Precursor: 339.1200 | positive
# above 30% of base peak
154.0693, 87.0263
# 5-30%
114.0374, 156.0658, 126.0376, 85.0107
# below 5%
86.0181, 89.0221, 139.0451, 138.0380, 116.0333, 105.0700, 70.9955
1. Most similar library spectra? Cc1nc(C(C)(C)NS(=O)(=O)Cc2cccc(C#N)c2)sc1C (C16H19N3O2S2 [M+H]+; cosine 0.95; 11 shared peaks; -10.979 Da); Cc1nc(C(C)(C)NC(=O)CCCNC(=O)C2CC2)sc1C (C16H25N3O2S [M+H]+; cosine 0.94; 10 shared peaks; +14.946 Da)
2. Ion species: [M+H]+
3. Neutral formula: C16H22N2O2S2
4. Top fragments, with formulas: 154.0693 C8H12NS+; 114.0374 C5H8NS+
5. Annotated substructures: sulfonamide; benzene ring; thiazole
6. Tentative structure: Cc1nc(C(C)(C)NS(=O)(=O)CCc2ccccc2)sc1C
7. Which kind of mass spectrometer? Bruker timsTOF Pro 2
8. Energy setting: 60 eV
9. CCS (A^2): 174.0
